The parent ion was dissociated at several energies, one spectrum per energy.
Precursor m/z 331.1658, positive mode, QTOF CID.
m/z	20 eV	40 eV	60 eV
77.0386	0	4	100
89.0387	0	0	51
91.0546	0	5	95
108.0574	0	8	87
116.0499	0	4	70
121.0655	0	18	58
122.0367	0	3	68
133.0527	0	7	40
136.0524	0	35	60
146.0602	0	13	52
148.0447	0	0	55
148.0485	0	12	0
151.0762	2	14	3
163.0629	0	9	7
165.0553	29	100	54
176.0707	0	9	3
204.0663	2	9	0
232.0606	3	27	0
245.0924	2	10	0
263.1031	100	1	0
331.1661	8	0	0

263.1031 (C13H15N2O4+) dominates at low energy and 77.0386 (C6H5+) at high energy.
1. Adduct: [M+H]+
2. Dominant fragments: 263.1031 C13H15N2O4+, 245.0924 C13H13N2O3+, 232.0606 C12H10NO4+, 146.0602 C9H8NO+, 136.0524 C8H8O2+, 122.0367 C7H6O2+, 121.0655 C8H9O+, 108.0574 C7H8O+
3. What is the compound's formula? C18H22N2O4
4. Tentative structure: COc1ccc(OC)c(-c2cc(C(=O)N(C)C3CCCC3)no2)c1
